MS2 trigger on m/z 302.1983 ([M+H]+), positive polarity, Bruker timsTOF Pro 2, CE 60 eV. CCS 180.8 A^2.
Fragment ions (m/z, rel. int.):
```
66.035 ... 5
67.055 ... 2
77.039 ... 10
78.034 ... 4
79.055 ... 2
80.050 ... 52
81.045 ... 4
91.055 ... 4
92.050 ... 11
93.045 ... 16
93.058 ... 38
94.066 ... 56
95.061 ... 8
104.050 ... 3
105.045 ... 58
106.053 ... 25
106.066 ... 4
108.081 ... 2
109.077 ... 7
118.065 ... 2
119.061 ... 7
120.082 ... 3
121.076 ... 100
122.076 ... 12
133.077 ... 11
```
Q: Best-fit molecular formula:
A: C16H23N5O
Q: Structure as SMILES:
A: COCc1nc(C)cc(NCc2c(C3CCC3)cnn2C)n1
